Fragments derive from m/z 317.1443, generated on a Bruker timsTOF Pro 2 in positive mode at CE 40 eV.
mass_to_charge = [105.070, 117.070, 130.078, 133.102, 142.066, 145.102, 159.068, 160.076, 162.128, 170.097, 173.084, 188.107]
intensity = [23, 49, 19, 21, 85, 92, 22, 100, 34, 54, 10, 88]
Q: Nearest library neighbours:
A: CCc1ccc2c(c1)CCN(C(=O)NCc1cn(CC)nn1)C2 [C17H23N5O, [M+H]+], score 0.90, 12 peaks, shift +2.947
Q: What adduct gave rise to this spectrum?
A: [M+H]+
Q: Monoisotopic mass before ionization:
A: 316.1358
Q: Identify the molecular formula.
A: C16H20N4OS
Q: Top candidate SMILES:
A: CCc1ccc2c(c1)CCN(C(=O)NC(C)c1csnn1)C2
